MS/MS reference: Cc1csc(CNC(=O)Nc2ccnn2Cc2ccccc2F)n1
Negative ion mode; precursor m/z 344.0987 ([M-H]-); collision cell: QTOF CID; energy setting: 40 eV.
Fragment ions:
98.0073 | 4; 116.0510 | 8; 140.0507 | 24; 141.0454 | 2; 142.0666 | 28; 168.0565 | 17; 170.0722 | 100
CCS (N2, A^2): 181.9
